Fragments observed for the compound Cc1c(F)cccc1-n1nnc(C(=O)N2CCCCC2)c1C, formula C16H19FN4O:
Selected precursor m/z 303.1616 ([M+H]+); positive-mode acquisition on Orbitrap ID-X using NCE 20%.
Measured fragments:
69.0697(37)
84.0806(36)
86.0963(3)
112.0755(64)
150.0714(3)
162.0713(8)
164.0868(5)
176.0871(6)
190.0662(18)
192.0818(100)
232.1377(3)
233.1085(3)
247.1605(6)
275.1557(47)
303.1620(11)
